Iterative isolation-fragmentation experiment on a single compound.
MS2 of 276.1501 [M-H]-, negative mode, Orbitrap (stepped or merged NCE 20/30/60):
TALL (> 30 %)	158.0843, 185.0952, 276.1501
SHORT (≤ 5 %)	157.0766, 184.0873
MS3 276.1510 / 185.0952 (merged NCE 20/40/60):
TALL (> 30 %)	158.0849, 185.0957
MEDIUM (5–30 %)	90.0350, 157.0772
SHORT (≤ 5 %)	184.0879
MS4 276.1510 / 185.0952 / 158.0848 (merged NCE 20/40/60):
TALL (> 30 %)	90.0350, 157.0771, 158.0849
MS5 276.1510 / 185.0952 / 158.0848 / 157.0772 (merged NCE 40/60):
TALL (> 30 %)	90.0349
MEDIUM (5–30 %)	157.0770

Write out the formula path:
C18H18N3-, minus C7H7 gives C11H11N3-, minus CHN gives C10H10N2-, minus H gives C10H9N2-
Formula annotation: C18H19N3
Enter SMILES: Cc1nc(-c2cccc(NCc3ccccc3)c2)[nH]c1C
